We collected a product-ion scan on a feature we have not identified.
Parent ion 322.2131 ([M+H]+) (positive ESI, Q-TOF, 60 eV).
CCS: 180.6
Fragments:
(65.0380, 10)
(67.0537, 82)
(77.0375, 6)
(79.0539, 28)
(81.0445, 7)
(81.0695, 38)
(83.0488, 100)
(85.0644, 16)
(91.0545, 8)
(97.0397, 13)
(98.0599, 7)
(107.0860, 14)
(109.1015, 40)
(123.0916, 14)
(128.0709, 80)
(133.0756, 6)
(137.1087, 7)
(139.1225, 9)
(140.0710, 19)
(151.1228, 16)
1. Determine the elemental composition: C17H27N3O3
2. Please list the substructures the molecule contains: amide, alcohol, imidazole
3. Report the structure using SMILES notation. O=C(NCC1(O)CCCCCC1)C1OCCC1Cn1ccnc1
